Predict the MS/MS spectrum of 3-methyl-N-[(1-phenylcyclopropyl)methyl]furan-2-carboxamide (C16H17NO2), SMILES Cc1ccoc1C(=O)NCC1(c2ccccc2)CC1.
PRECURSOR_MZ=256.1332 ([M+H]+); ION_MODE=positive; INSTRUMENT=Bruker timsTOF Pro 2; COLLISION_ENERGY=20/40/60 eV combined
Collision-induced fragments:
#1 109.0288 [100] (C6H5O2+)
#2 91.0546 [10] (C7H7+)
#3 256.1336 [10] (C16H18NO2+)
#4 131.0859 [8] (C10H11+)
#5 126.0552 [4] (C6H8NO2+)
#6 81.0338 [3] (C5H5O+)
#7 116.0619 [2] (C9H8+)
